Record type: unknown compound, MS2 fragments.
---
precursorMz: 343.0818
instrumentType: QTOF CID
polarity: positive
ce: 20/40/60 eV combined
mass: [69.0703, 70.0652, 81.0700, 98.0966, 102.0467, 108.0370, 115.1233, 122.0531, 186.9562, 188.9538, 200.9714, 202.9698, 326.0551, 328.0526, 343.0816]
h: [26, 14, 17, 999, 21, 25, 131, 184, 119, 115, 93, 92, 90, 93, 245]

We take [M+H]+, so the intact neutral weighs 343.0818 - 1.0073 = 342.0745 Da.
Allowing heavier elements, C15H20BrFN2O fits at +0.6 ppm (RDBE 6).
Explaining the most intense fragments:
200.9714 C8H7BrF+, loss of C7H14N2O
186.9562 C7H5BrF+, loss of C8H16N2O
122.0531 C8H7F+, loss of C7H14BrN2O
115.1233 C6H15N2+, loss of C9H6BrFO
98.0966 C6H12N+, loss of C9H9BrFNO
Candidate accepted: CC1CC(N)CCN1C(=O)CCc1ccc(Br)cc1F, C15H20BrFN2O.
